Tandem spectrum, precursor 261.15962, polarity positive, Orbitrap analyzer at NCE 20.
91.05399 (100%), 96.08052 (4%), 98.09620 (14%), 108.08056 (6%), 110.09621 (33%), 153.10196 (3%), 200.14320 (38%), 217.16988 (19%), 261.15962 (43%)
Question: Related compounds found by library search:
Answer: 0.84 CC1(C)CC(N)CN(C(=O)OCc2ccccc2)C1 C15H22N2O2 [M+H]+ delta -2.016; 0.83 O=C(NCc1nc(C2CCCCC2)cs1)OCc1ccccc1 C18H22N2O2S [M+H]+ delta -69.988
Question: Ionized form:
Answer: [M+H]+
Question: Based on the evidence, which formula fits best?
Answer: C15H20N2O2
Question: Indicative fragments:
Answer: 91.05399 = benzyl/tropylium
Question: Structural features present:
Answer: secondary amine, carbamate, benzene ring, pyrrolidine
Question: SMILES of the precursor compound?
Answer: CC1CN(C(=O)OCc2ccccc2)C12CCNC2
